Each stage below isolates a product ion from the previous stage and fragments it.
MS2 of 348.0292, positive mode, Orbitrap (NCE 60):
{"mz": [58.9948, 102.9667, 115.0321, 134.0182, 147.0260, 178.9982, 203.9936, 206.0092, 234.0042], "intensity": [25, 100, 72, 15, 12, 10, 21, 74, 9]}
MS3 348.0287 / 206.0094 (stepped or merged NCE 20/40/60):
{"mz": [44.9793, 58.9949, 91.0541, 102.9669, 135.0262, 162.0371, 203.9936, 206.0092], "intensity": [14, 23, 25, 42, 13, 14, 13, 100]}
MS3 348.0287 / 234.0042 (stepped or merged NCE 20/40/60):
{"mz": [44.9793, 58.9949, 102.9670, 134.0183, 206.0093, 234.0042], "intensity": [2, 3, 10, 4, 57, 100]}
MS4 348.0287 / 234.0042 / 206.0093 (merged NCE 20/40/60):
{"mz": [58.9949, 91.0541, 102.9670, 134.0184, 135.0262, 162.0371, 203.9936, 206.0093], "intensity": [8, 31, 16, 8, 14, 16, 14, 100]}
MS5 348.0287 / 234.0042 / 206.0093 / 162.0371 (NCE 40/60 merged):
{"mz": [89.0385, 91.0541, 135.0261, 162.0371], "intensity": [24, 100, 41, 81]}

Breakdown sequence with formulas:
C15H14N3OS3+, minus C5H6N2OS gives C10H8NS2+
C15H14N3OS3+, minus C4H6N2S gives C11H8NOS2+, minus CO gives C10H8NS2+, minus CS gives C9H8NS+
Adduct	[M+H]+
Formula	C15H13N3OS3
Smiles	c1sc(SCC(=O)Nc2nc(C)cs2)nc1-c1ccccc1
Name	N-(4-methyl-1,3-thiazol-2-yl)-2-[(4-phenyl-1,3-thiazol-2-yl)sulfanyl]acetamide
